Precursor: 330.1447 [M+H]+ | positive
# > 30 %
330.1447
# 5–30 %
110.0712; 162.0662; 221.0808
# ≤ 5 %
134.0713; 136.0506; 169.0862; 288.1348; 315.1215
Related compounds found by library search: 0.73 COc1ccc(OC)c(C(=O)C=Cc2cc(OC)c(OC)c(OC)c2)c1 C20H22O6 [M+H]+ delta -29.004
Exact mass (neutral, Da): 329.1376
Molecular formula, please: C17H19N3O4
What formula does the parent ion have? C17H20N3O4+
What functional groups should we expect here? ketone; methoxy; benzene ring; pyrimidine
Predicted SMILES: COc1cc(C2CC(=O)c3cnc(N)nc3C2)cc(OC)c1OC
Which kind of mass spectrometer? Orbitrap ID-X
CE: NCE 20
